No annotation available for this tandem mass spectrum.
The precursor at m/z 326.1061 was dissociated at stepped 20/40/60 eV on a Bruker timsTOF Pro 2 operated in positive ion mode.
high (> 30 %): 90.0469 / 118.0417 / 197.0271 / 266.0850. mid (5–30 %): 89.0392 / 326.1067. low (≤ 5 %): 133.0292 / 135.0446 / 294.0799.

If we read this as [M+H]+, the neutral should be 326.1061 - 1.0073 = 325.0988 Da.
Taking C15H19NO5S from the 58 candidates at 10 ppm (+1.3 ppm error, RDBE 7).
Annotated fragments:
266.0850 C13H16NO3S+, loss of C2H4O2
197.0271 C9H9O3S+, loss of C6H11NO2
118.0417 C8H6O+, loss of C7H14NO4S
90.0469 C7H6+, loss of C8H14NO5S
89.0392 C7H5+, loss of C8H15NO5S
Our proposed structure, COC(=O)C1CCCN1C(=O)c1cccc(CS(C)(=O)=O)c1, matches the formula C15H19NO5S.
